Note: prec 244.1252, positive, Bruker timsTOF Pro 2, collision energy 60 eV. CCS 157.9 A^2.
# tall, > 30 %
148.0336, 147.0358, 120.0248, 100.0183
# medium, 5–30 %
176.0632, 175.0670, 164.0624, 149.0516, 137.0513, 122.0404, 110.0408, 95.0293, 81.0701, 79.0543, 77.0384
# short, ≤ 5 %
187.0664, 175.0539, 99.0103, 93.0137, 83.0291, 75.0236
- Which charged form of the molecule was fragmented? [M+H]+
- exact_mass_neutral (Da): 243.1172
- Determine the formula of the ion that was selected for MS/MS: C14H15FN3+
- What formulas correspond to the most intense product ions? 187.0664 C11H8FN2+, 176.0632 C9H7FN3+, 164.0624 C8H7FN3+, 149.0516 C8H6FN2+, 147.0358 C8H4FN2+, 81.0701 C6H9+, 79.0543 C6H7+, 77.0384 C6H5+
- What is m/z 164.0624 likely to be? C8H7FN3+
- What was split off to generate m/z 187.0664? C3H7N
- Which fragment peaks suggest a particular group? 77.0384 = phenyl
- Best-fit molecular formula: C14H14FN3
- Structure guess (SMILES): Fc1ccc2ncnc(NC3C4CCCC43)c2c1
- Identified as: N-[(1R,5S)-bicyclo[3.1.0]hexan-6-yl]-6-fluoroquinazolin-4-amine
